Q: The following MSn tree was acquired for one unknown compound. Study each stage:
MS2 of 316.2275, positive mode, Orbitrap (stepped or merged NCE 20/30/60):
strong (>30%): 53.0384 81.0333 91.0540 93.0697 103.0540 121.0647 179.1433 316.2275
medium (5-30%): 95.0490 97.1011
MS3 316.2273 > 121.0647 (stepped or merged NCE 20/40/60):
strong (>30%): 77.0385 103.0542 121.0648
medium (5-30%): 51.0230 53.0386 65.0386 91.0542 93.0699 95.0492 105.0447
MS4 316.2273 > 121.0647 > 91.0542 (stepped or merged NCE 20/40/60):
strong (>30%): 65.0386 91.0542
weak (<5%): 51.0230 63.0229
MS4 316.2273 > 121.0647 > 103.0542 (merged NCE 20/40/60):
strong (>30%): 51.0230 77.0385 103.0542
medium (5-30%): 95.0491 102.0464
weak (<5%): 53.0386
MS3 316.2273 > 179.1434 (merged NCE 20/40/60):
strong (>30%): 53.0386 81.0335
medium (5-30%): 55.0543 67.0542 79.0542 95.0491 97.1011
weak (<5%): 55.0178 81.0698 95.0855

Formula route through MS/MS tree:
C20H30NO2+ -(C12H21NO)-> C8H9O+ -(CH2O)-> C7H7+
C20H30NO2+ -(C12H21NO)-> C8H9O+ -(H2O)-> C8H7+
C20H30NO2+ -(C8H11NO)-> C12H19O+
Question: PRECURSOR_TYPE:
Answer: [M+H]+
Question: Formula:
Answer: C20H29NO2
Question: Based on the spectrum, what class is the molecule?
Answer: Benzenoids > Phenols > 1-hydroxy-2-unsubstituted benzenoids
Question: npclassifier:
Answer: Alkaloids > Peptide alkaloids > Simple amide alkaloids
Question: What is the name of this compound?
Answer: (2E,4E)-N-[2-(4-hydroxyphenyl)ethyl]dodeca-2,4-dienamide
Question: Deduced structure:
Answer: c1cc(CCNC(=O)C=CC=CCCCCCCC)ccc1O
Question: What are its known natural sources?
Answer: Anacyclus pyrethrum
